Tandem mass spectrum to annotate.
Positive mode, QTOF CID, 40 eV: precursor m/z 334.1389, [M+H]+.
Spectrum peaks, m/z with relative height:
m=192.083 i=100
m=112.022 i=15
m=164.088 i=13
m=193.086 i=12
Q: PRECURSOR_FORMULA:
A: C17H21FN3OS+
Q: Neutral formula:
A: C17H20FN3OS
Q: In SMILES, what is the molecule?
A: Cc1ncc(CN(C)C(=O)c2ccc(N3CCCC3)c(F)c2)s1
